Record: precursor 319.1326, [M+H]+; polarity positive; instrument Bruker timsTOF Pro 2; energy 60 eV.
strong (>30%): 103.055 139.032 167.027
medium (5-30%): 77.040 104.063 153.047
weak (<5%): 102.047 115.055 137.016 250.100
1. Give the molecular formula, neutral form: C16H19ClN4O
2. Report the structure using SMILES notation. Cc1cc(Cl)c(C(=O)N2CCCC2Cn2ccnn2)cc1C
